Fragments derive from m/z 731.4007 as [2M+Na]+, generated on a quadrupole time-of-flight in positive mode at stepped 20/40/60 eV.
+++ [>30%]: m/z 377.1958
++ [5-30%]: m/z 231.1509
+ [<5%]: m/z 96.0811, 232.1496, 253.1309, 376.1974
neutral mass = 354.2056
precursor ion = C40H52N8NaO4+
fragments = 377.1958 C20H26N4NaO2+; 231.1509 C14H19N2O+
formula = C20H26N4O2
groups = amide, tertiary amine, benzene ring, piperidine
name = 2-[2-(5-cyclobutyl-1,3,4-oxadiazol-2-yl)piperidin-1-yl]-N-methyl-N-phenylacetamide
smiles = C1(c2nnc(C3CCCCN3CC(=O)N(C)c3ccccc3)o2)CCC1
